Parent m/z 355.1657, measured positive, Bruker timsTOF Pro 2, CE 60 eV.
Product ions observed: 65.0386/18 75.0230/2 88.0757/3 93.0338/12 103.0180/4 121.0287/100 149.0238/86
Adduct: [M+H]+
Precursor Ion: C20H23N2O4+
Formula: C20H22N2O4
Groups: carboxylic acid; amide; tertiary amine; benzene ring; morpholine
Smiles: O=C(O)c1cccc(C(=O)NCC(c2ccccc2)N2CCOCC2)c1
